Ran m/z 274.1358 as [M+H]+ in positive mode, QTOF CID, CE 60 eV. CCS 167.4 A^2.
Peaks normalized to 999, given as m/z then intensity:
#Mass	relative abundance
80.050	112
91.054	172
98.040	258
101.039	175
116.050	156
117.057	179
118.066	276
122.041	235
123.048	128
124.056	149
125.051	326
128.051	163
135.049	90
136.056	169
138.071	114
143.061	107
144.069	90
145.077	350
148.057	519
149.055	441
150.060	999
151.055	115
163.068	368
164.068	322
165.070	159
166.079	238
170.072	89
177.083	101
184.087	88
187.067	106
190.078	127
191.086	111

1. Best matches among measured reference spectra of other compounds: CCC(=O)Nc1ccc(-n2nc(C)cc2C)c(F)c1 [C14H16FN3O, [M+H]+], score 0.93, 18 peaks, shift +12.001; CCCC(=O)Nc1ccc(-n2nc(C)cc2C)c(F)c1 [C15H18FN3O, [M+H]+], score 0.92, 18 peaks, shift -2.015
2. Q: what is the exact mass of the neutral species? 273.1277
3. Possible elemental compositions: C15H16FN3O (+2.9 ppm), C13H21FNO2P (-3.2 ppm), C9H18F3N3O3 (-5.5 ppm), C8H13F2N9 (+8.5 ppm); 16 CHNOPSFCl formulas within 10 ppm
4. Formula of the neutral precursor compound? C15H16FN3O
5. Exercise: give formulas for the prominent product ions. 190.078 C10H9FN3+; 148.057 C9H7FN+; 138.071 C8H9FN+; 136.056 C8H7FN+; 124.056 C7H7FN+; 123.048 C7H6FN+; 122.041 C7H5FN+; 80.050 C5H6N+
6. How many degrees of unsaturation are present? 9
7. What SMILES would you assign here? Cc1cc(C)n(-c2ccc(NC(=O)C3CC3)cc2F)n1
